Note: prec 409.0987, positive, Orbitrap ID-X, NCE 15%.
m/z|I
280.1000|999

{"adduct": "[M+H]+", "neutral_mass": "408.0911", "candidate_formulas": "C14H18F2N4O6S (-0.2 ppm), C19H21ClN2O4S (+0.9 ppm), C15H19F3N4O2S2 (+3.1 ppm), C12H23F2N2O7PS (-4.3 ppm); 111 CHNOPSFCl formulas within 5 ppm", "formula": "C19H21ClN2O4S", "groups": "sulfonamide; benzene ring; pyridine; piperidine; aryl chloride", "smiles": "O=S(=O)(c1ccc2c(c1)CCO2)N1CCC(COc2ccncc2Cl)CC1"}
